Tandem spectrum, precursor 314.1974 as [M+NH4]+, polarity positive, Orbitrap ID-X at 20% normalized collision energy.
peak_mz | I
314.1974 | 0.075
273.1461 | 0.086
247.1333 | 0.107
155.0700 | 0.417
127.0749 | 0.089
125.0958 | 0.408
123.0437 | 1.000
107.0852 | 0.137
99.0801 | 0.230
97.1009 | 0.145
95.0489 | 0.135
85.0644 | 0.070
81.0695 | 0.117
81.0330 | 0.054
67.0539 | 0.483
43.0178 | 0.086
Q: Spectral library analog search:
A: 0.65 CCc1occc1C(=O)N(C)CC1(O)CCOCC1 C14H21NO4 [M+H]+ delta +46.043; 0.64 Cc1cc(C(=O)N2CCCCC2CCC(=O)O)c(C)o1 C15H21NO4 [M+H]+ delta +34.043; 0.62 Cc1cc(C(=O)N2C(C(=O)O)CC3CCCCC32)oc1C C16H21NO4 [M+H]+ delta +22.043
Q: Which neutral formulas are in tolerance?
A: C13H25FO6 (+0.2 ppm), C9H22ClFN8 (-1.4 ppm), C16H24O5 (+4.1 ppm); 11 CHNOPSFCl formulas within 5 ppm
Q: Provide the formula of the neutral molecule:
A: C16H24O5
Q: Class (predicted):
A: Organooxygen compounds / Alcohols and polyols
Q: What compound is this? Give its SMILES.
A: COC1C(=O)CCC2(CO2)C1(O)C1(C)OC1CC=C(C)C
Q: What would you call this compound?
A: Ovalicin
Q: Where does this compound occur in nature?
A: Pseudallescheria boydii
